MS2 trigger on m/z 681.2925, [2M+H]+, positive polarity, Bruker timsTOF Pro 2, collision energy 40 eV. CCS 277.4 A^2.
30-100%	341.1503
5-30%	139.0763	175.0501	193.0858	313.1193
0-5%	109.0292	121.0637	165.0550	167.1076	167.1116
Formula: C19H20N2O4
Precursor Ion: C38H41N4O8+
Rdbe: 11
Smiles: O=C(Nc1ccc2c(c1)C(=O)NC2)c1ccc(OCC)c(OCC)c1
